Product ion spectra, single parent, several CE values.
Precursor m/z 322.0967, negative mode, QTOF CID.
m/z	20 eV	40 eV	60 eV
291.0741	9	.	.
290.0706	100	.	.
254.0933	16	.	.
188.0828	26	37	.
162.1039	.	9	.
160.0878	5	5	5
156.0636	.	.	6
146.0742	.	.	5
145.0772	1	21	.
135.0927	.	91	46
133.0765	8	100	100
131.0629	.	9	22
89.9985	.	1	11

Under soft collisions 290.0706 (C14H13ClN3O2-) leads; under hard collisions 133.0765 (C8H9N2-) leads.
{"adduct": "[M-H]-", "formula": "C15H18ClN3O3", "smiles": "COC1CC(c2nc(C)c(C)[nH]2)N(C(=O)c2ccc(Cl)o2)C1"}
